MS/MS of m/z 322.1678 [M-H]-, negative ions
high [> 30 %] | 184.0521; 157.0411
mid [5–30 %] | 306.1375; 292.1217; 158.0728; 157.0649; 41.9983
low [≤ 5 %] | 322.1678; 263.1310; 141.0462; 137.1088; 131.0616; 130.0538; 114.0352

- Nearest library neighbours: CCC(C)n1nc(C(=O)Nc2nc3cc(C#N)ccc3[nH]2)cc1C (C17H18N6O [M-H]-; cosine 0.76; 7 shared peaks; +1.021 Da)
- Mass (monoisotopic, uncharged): 323.1746
- Composition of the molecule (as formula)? C18H21N5O
- Note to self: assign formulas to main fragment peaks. 292.1217 C16H14N5O-, 184.0521 C10H6N3O-, 158.0728 C9H8N3-
- Which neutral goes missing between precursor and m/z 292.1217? C2H6
- Are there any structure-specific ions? 41.9983 = cyanate
- List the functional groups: amide, benzene ring, pyrazole
- Give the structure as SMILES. Cn1cc(C(=O)Nc2cccc(-c3cn[nH]c3)c2)c(C(C)(C)C)n1
- MS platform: Orbitrap ID-X
- Collision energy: 60% (normalized)
